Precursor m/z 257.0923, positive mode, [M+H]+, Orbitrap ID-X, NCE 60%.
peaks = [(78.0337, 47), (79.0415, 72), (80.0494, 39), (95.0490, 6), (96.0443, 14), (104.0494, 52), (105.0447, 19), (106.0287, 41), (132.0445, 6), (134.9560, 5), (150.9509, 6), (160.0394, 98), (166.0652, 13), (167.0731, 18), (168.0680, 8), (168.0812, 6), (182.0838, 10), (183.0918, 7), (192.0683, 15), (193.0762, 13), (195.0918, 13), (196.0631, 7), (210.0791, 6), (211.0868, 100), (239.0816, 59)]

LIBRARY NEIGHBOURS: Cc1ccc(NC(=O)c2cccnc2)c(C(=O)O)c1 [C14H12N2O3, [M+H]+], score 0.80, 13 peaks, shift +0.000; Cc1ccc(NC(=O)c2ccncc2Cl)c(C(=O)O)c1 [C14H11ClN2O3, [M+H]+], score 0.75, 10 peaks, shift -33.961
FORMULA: C14H12N2O3
GROUPS: carboxylic acid; amide; benzene ring; pyridine
SMILES: n1ccc(C(=O)Nc2c(C)cccc2C(=O)O)cc1
